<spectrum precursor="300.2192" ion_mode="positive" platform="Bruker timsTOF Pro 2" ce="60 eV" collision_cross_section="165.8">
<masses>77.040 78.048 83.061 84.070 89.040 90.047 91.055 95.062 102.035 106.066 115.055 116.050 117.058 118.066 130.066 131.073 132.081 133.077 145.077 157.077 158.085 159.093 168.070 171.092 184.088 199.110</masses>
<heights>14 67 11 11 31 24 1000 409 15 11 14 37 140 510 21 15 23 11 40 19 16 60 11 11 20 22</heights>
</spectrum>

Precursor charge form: [M+H]+
Deduce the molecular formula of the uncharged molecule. C17H25N5
Putative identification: N-[(1-methyl-1H-pyrazol-4-yl)methyl]-3-[(4-methylpiperazin-1-yl)methyl]aniline
Identify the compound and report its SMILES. CN1CCN(Cc2cccc(NCc3cnn(C)c3)c2)CC1
